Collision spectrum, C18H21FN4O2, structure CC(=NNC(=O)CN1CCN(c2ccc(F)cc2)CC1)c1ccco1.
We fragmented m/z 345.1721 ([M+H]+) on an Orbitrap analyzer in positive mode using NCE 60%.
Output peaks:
Product m/z | intensity
----- | -----
42.0338 | 9.7
44.0494 | 3.7
56.0493 | 3.4
70.0649 | 100.0
122.0399 | 29.6
124.0555 | 3.3
136.0553 | 2.7
137.0705 | 3.0
138.0712 | 9.1
150.0713 | 68.6
178.0902 | 25.1
191.0978 | 4.0
193.1135 | 17.1
